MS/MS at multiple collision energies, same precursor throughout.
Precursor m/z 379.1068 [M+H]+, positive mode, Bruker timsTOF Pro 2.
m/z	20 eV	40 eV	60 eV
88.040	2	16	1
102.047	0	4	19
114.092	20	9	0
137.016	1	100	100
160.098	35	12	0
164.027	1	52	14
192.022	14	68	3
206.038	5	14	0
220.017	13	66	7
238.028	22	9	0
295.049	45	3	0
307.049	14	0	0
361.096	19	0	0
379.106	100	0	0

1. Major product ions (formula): 361.096 C18H18ClN2O4+; 307.049 C14H12ClN2O4+; 295.049 C13H12ClN2O4+; 220.017 C11H7ClNO2+; 192.022 C10H7ClNO+; 164.027 C9H7ClN+; 160.098 C7H14NO3+; 114.092 C6H12NO+
2. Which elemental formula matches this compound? C18H19ClN2O5
3. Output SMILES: O=C(O)CN(C(=O)Cc1coc(-c2ccc(Cl)cc2)n1)C1CCOCC1
